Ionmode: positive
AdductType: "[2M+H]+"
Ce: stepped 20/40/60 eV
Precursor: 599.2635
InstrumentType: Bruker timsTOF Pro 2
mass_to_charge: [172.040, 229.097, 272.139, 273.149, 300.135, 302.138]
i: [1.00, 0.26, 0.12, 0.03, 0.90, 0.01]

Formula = C16H17N3O3
Fragments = 300.135 C16H18N3O3+; 272.139 C15H18N3O2+; 229.097 C13H13N2O2+; 172.040 C10H6NO2+
Groups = amide; lactam; benzene ring
Smiles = CC1C(=O)NCCCN1C(=O)c1ccc(-c2cnco2)cc1
